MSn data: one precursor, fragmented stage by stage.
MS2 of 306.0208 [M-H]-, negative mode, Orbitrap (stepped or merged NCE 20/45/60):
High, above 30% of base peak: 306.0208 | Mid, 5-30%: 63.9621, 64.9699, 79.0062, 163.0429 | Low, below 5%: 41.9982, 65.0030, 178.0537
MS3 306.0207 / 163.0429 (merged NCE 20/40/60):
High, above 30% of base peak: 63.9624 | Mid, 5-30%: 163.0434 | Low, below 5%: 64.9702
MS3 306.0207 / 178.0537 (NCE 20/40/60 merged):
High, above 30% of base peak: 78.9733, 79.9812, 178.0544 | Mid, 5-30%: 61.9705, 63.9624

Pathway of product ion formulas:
C11H13ClNO5S-, minus C5H2ClNO2 gives C6H11O3S-
C11H13ClNO5S-, minus C5HClO2 gives C6H12NO3S-
What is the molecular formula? C11H14ClNO5S. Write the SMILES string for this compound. O=C(NS(=O)(=O)CC1CCCCO1)c1ccc(Cl)o1.
